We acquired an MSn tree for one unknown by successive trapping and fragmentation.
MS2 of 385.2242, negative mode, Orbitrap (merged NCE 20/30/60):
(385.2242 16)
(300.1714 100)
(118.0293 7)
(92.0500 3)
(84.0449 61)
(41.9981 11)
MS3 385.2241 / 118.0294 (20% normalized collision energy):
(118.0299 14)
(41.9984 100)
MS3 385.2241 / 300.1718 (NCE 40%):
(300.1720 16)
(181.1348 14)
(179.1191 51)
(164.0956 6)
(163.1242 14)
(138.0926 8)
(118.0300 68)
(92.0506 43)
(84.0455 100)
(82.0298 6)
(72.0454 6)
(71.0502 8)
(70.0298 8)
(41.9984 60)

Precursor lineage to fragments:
C21H29N4O3-, minus C14H25N3O2 gives C7H4NO-
C21H29N4O3-, minus C4H7NO gives C17H22N3O2-
1. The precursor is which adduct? [M-H]-
2. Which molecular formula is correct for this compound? C21H30N4O3
3. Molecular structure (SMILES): C1CCN(CCC(=O)N(C)CC2CCN(C(=O)Nc3ccccc3)CC2)C1=O
